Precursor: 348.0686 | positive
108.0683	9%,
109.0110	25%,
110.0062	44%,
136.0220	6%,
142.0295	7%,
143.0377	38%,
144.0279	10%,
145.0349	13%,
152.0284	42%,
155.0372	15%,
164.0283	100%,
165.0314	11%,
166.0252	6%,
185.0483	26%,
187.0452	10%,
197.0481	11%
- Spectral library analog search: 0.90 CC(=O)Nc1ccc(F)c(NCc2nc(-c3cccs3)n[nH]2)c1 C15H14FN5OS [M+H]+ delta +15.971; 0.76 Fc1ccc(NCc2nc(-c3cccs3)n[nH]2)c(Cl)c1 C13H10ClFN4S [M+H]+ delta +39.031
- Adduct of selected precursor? [M+H]+
- Computed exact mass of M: 347.0608
- Candidate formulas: C15H14ClN5OS (+1.6 ppm), C13H7F6N5 (+2.2 ppm), C8H10F5N7OS (+7.4 ppm), C12H18ClN5OS2 (-8.1 ppm); 101 CHNOPSFCl formulas within 10 ppm
- Formula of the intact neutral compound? C15H14ClN5OS
- Hydrogen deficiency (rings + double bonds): 11
- Output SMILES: CC(=O)Nc1ccc(Cl)c(NCc2nc(-c3cccs3)n[nH]2)c1
- Which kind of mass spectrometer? Bruker timsTOF Pro 2
- CE: 40 eV
- Collision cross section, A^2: 174.4
